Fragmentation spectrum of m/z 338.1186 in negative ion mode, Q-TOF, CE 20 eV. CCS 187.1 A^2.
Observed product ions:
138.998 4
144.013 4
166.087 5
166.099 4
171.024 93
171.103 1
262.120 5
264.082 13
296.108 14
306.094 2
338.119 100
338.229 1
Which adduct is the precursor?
[M-H]-
Main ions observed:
296.108 C13H18N3O3S-; 264.082 C12H14N3O2S-; 166.087 C9H12NO2-; 144.013 C5H6NO2S-; 138.998 C5H3N2OS-
Parent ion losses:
C2H2O (ketene) to 296.108; C3H6O2 (C3H6O2 (methyl acetate or propionic acid)) to 264.082
Molecular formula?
C15H21N3O4S
Which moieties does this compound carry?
ester, amide, methoxy, thiazole
Identify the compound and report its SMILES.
COC(=O)Cc1csc(NC(=O)C(NC(C)=O)C2CCCC2)n1
